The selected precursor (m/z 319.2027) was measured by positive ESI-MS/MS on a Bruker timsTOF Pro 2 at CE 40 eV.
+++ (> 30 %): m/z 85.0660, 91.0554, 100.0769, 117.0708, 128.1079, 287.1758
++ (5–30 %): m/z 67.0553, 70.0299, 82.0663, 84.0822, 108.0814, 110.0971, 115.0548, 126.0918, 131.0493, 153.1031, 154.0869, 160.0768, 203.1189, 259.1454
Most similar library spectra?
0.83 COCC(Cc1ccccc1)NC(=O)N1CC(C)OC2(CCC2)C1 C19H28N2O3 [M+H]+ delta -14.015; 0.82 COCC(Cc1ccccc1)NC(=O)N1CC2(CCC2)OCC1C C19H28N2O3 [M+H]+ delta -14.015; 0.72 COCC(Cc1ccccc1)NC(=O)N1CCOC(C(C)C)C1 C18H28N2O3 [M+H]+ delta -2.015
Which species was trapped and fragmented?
[M+H]+
Q: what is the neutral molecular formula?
C18H26N2O3
Fragment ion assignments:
287.1758 C17H23N2O2+; 128.1079 C7H14NO+; 117.0708 C9H9+; 91.0554 C7H7+; 85.0660 C5H9O+
Diagnostic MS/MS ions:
100.0769 = methylene-morpholinium, 91.0554 = benzyl/tropylium
2D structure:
COCC(Cc1ccccc1)NC(=O)N1CCOC2(CCC2)C1
